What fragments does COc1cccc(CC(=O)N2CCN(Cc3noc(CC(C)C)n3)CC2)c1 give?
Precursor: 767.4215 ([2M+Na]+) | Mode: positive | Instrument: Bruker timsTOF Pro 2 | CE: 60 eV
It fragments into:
(70.0679, 2), (99.0937, 16) (C5H11N2+), (121.0662, 3) (C8H9O+), (192.1051, 3), (204.1026, 3) (C12H14NO2+), (220.0511, 3), (247.1441, 100) (C14H19N2O2+), (248.1414, 4),
(311.1504, 6) (C17H19N4O2+)
Collision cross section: 285.5
